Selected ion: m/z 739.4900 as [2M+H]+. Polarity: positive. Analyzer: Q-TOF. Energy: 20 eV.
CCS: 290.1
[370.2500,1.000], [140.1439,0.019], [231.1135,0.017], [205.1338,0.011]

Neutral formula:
C22H31N3O2
Name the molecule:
1-(1-benzoylpiperidin-4-yl)-3-[(1R,2S)-2-cyclohexylcyclopropyl]urea
Predicted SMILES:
O=C(NC1CCN(C(=O)c2ccccc2)CC1)NC1CC1C1CCCCC1
